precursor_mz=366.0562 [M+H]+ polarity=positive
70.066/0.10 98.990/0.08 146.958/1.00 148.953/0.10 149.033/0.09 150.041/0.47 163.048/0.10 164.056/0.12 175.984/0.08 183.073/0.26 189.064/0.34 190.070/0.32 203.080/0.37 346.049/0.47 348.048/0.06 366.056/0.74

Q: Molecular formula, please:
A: C13H14F3N3O2S2
Q: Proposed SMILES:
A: O=S(=O)(NCC1CCc2nc(C(F)(F)F)cn2C1)c1cccs1
Q: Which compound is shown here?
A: N-{[2-(trifluoromethyl)-5H,6H,7H,8H-imidazo[1,2-a]pyridin-6-yl]methyl}thiophene-2-sulfonamide
Q: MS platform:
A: Bruker timsTOF Pro 2
Q: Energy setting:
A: 40 eV
Q: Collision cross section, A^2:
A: 172.1
